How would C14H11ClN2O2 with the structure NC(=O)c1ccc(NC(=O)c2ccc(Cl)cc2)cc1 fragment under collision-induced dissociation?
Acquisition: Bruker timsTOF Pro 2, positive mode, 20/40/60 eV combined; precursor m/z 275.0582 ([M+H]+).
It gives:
74.015 0.04
75.023 0.16
77.039 0.03
93.034 0.03
111.000 0.81
120.044 0.03
121.029 0.16
138.055 0.03
138.995 1.00
232.053 0.24
258.032 0.23
275.059 0.44
CCS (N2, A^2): 169.8
